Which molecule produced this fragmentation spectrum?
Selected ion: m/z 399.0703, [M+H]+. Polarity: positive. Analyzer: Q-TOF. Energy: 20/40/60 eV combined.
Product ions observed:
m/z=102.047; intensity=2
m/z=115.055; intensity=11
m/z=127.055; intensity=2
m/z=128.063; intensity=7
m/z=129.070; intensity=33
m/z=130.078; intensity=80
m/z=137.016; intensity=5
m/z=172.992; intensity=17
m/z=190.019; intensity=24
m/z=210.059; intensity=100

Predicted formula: C18H20Cl2N2O2S
SMILES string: NS(=O)(=O)c1ccc2c(c1)C(NCCc1cc(Cl)cc(Cl)c1)CCC2
